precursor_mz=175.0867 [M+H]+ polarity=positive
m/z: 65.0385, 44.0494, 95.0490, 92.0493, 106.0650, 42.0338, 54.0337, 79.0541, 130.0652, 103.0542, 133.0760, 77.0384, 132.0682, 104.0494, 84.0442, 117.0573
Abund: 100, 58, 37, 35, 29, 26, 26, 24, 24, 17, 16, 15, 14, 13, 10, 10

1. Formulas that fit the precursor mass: C10H10N2O (+0.6 ppm)
2. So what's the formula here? C10H10N2O
3. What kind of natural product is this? Alkaloids > Anthranilic acid alkaloids
4. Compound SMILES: CC1=NN(c2ccccc2)C(=O)C1
5. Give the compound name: edaravone
6. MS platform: Orbitrap ID-X
7. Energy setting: 60% (normalized)
